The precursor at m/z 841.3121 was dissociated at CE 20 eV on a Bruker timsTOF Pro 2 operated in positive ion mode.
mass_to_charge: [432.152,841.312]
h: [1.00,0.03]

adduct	[2M+Na]+
formula	C20H22F3N3O3
precursor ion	C40H44F6N6NaO6+
